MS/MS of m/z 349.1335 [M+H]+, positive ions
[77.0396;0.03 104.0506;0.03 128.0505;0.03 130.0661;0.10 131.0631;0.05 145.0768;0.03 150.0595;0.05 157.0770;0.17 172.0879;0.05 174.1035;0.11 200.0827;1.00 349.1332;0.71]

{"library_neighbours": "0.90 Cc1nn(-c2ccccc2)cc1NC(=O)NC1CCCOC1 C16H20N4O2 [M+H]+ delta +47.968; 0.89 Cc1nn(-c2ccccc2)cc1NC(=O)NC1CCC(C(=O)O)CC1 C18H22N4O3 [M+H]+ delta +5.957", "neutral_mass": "348.1256", "formula": "C16H20N4O3S", "precursor_ion": "C16H21N4O3S+", "fragments": "200.0827 C11H10N3O+, 174.1035 C10H12N3+, 157.0770 C10H9N2+", "smiles": "C1C(C)(NC(=O)Nc2cn(-c3ccccc3)nc2C)CCS1(=O)=O", "instrument": "Bruker timsTOF Pro 2", "collision_energy": "20/40/60 eV combined", "ccs": "185.7"}
